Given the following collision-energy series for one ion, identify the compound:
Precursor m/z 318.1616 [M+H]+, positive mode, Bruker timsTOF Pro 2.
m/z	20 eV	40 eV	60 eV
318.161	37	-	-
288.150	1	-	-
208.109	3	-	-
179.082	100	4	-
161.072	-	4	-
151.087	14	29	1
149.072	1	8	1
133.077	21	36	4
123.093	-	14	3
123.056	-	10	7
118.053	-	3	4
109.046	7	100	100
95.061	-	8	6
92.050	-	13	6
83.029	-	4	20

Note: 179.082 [C9H11N2O2+] is the top peak at low CE, replaced by 109.046 [C7H6F+] once the energy is high.
Q: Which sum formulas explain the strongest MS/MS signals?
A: 179.082 C9H11N2O2+; 109.046 C7H6F+
Q: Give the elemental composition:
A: C17H20FN3O2
Q: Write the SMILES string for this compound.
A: CN(Cc1ccc(F)cc1)C(=O)c1cn(C)nc1C1CCOC1
